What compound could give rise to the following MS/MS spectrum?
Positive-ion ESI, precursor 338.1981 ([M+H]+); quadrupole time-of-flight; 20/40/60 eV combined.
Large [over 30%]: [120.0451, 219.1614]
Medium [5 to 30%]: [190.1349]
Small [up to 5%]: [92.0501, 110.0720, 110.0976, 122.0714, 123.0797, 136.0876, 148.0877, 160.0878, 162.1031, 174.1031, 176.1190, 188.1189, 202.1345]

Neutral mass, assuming [M+H]+: 338.1981 - 1.0073 = 337.1908 Da.
23 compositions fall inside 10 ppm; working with C19H23N5O (+1.7 ppm; RDBE 11).
Fragment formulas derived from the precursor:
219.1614 C12H19N4+, loss of C7H5NO
190.1349 C11H16N3+, loss of C8H8N2O
188.1189 C11H14N3+, loss of C8H10N2O
148.0877 C8H10N3+, loss of C11H14N2O
120.0451 C7H6NO+, loss of C12H18N4
110.0720 C5H8N3+, loss of C14H16N2O
92.0501 C6H6N+, loss of C13H18N4O
Fragments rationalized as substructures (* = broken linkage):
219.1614 *N1CC(c2nc(C3CC3)n[nH]2)C(C2CC2)C1
120.0451 *C(=O)Cc1ccncc1
110.0720 *c1nc(C2CC2)n[nH]1
92.0501 *Cc1ccncc1
Result: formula C19H23N5O, SMILES O=C(Cc1ccncc1)N1CC(c2nc(C3CC3)n[nH]2)C(C2CC2)C1
